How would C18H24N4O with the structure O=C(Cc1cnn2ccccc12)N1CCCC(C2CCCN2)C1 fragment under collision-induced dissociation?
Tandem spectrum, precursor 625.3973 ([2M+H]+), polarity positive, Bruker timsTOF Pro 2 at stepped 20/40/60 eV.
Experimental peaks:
(155.152 73) C9H19N2+
(159.055 175) C9H7N2O+
(161.072 84) C9H9N2O+
(313.202 1000) C18H25N4O+
Collision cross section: 252.2
